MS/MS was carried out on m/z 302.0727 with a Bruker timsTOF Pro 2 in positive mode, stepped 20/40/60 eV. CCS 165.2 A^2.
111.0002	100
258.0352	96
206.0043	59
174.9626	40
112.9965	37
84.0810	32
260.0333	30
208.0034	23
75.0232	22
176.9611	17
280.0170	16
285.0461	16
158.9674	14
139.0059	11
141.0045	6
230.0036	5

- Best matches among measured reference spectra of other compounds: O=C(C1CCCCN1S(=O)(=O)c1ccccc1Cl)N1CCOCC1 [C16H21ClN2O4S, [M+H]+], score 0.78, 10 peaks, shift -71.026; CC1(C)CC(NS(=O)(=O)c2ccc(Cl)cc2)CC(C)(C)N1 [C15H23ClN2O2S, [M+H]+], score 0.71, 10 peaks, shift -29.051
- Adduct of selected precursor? [M+NH4]+
- Which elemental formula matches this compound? C12H13ClN2O2S
- Can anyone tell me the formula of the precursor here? C12H17ClN3O2S+
- What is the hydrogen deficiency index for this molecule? 7
- List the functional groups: nitrile, sulfonamide, benzene ring, aryl chloride
- Compound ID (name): 2-chloro-N-(1-cyanocyclobutyl)-N-methylbenzene-1-sulfonamide
- Can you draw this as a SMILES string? CN(C1(C#N)CCC1)S(=O)(=O)c1ccccc1Cl
